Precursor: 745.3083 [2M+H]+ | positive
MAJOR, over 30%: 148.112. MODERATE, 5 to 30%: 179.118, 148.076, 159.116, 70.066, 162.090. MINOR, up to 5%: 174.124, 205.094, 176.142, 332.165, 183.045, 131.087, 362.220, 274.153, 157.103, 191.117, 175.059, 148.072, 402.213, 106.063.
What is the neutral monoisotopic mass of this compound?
372.1508
What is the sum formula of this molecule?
C20H24N2O3S
Determine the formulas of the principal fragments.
179.118 C10H15N2O+, 162.090 C10H12NO+, 148.112 C10H14N+, 148.076 C9H10NO+, 70.066 C4H8N+
Does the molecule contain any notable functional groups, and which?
sulfone; urea; benzene ring
Proposed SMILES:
CC(NC(=O)NCC1(c2ccccc2)CC1)c1ccc(S(C)(=O)=O)cc1
MS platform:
Bruker timsTOF Pro 2
Which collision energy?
60 eV
CCS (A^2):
261.9
